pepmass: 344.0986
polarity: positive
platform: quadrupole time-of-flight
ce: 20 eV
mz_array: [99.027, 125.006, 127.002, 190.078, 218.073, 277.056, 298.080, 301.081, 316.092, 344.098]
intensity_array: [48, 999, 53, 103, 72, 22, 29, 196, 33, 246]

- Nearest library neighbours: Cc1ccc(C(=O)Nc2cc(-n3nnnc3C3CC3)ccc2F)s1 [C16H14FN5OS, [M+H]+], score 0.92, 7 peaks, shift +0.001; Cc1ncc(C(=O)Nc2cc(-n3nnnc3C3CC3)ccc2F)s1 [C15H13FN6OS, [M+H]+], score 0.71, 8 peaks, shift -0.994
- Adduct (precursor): [M+H]+
- Anyone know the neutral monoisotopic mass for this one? 343.0903
- What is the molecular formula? C16H14FN5OS
- Looking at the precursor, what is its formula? C16H15FN5OS+
- Does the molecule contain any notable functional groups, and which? amide, benzene ring, thiophene, aryl fluoride
- Molecular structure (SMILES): C(=O)(Nc1cc(-n2nnnc2C2CC2)ccc1F)c1sccc1C
